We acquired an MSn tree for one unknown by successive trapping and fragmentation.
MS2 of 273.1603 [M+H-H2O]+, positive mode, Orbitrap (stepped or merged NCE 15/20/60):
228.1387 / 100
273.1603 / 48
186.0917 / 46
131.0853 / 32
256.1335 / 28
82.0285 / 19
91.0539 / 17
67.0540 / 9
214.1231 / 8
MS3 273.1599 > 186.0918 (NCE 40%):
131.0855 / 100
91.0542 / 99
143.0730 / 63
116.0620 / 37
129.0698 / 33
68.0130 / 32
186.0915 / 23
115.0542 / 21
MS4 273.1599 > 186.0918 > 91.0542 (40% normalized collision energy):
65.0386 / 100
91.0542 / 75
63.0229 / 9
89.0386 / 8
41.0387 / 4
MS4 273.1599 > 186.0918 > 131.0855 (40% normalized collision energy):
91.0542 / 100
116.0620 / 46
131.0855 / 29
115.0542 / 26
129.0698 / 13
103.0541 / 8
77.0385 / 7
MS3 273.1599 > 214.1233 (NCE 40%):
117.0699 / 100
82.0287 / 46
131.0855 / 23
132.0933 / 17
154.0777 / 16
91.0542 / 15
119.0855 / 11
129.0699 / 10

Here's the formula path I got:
C16H21N2O2+ -(C4H9NO)-> C12H12NO+ -(C5H5NO)-> C7H7+
C16H21N2O2+ -(C4H9NO)-> C12H12NO+ -(C2HNO)-> C10H11+
C16H21N2O2+ -(C2H5NO)-> C14H16NO+
Which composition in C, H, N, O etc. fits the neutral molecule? C16H22N2O3. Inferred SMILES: CC(=CC=CC=CCc1cnco1)C(O)C(C)(C)C(N)=O. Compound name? Phthoxazolin. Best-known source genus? Streptomyces.
